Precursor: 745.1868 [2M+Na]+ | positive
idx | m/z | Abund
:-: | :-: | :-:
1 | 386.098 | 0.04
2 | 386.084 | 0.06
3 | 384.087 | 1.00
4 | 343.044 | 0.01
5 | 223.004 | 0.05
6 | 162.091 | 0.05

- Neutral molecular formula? C18H19NO5S
- Note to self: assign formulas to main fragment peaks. 223.004 C8H8NaO4S+, 162.091 C10H12NO+
- Rings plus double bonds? 10
- Suggested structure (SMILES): C=CCN(c1ccc(OC)cc1)S(=O)(=O)c1cccc(C(=O)OC)c1
- Which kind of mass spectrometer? Bruker timsTOF Pro 2
- Energy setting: 40 eV
- Collision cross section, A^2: 263.5
